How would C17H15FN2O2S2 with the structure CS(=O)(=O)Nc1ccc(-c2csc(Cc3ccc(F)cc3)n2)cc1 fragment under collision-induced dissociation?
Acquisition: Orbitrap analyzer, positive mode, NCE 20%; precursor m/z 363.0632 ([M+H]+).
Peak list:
{"peaks": [[363.0628, 1000], [284.0779, 195]]}
